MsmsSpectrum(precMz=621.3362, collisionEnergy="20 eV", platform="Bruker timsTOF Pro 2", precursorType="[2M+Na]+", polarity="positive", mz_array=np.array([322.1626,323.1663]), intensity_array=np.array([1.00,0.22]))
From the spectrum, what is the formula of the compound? C15H25NO5. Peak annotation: 322.1626 C15H25NNaO5+.
